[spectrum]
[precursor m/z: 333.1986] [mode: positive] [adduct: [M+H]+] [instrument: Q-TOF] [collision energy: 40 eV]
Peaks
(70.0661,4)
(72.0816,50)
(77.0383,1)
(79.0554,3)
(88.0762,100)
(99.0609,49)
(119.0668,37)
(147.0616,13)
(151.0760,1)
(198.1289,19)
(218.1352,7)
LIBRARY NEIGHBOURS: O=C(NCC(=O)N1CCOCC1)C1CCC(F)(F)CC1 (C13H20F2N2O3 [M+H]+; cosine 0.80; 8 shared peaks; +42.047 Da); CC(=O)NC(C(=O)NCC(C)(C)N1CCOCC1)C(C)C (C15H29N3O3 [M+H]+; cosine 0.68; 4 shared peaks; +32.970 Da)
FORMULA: C16H26F2N2O3
FRAGMENTS: 198.1289 C11H17FNO+, 119.0668 C6H9F2+, 99.0609 C6H8F+, 88.0762 C4H10NO+, 72.0816 C4H10N+
DIAGNOSTIC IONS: 72.0816 = valine immonium
RDBE: 4
SMILES: CC(C)C(NC(=O)C1CCC(F)(F)CC1)C(=O)N1CCOCC1
